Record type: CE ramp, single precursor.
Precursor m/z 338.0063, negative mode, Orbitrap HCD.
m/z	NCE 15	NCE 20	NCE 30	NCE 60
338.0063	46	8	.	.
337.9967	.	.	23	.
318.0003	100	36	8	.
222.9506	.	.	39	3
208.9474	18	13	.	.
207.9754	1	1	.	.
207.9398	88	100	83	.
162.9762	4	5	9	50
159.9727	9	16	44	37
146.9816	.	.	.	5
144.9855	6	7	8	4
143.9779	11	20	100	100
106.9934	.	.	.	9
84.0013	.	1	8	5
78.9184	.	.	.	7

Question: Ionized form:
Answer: [M-H]-
Question: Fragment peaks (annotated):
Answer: 318.0003 C12H10ClFNO4S-
Question: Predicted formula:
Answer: C12H12ClF2NO4S
Question: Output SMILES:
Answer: Clc1ccc(F)c(F)c1S(=O)(=O)NC(=O)C1CCCCO1
